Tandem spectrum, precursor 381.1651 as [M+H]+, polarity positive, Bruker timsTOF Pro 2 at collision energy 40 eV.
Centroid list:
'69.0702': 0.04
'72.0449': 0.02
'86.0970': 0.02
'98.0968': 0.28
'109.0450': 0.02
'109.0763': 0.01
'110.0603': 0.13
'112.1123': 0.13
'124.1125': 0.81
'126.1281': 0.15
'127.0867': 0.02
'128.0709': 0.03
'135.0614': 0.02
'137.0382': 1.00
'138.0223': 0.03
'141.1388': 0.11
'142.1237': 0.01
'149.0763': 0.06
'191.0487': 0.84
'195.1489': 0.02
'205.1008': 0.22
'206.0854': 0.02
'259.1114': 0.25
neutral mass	380.1570
fragments	205.1008 C8H17N2O2S+; 191.0487 C6H11N2O3S+; 137.0382 C3H9N2O2S+; 110.0603 C6H8NO+; 98.0968 C6H12N+
diagnostic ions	109.0450 = fluorobenzyl
formula	C19H25FN2O3S
groups	amide; sulfonamide; benzene ring; aryl fluoride
smiles	O=C(C1CCC1c1ccc(F)cc1)N1CC(S(=O)(=O)NC2CCCC2)C1
